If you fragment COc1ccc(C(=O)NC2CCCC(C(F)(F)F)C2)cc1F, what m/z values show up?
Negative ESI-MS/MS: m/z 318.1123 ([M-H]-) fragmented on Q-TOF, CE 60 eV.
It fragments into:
ProductMz: 75.024 90.011 105.035 110.018 125.040 136.020
abundance: 6 3 9 100 4 4
Ion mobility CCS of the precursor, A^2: 172.6
